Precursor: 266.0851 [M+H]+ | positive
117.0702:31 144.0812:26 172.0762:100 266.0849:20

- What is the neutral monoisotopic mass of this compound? 265.0773
- Anyone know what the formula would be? C13H15NO3S
- What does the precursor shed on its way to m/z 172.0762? C2H6O2S
- Give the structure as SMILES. CCS(=O)(=O)Cc1coc(-c2ccc(C)cc2)n1
- State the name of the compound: 4-[(ethanesulfonyl)methyl]-2-(4-methylphenyl)-1,3-oxazole
- Which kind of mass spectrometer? Bruker timsTOF Pro 2
- CE: 20 eV
- CCS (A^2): 157.6
